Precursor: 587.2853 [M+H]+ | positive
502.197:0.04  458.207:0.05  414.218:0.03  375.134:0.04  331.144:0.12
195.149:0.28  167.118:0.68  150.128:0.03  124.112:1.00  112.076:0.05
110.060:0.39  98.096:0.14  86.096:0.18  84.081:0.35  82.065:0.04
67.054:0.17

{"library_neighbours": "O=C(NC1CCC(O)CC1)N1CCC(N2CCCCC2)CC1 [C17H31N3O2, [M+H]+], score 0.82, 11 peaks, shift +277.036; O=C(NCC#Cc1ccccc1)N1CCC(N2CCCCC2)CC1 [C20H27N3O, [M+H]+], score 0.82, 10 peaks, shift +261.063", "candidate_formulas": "C26H43FN6O4S2 (+1.5 ppm), C33H38N4O6 (-1.9 ppm), C20H46Cl2F2N8O3S (+3.7 ppm); 230 CHNOPSFCl formulas within 5 ppm", "formula": "C33H38N4O6", "fragments": "195.149 C11H19N2O+; 167.118 C9H15N2O+; 124.112 C8H14N+; 110.060 C6H8NO+; 98.096 C6H12N+; 86.096 C5H12N+; 84.081 C5H10N+; 67.054 C5H7+", "class": "Alkaloids and derivatives / Camptothecins", "np_class": "Alkaloids; Tryptophan alkaloids", "groups": "lactone; alcohol; tertiary amine; carbamate; benzene ring; pyridine; piperidine", "smiles": "C(C)c1c2c(nc3ccc(OC(=O)N4CCC(N5CCCCC5)CC4)cc13)-c1cc3c(c(=O)n1C2)COC(=O)C3(O)CC", "name": "irinotecan", "reported_from": "Taiwanofungus camphoratus, Glycyrrhiza glabra", "instrument": "Orbitrap ID-X", "collision_energy": "NCE 45%"}
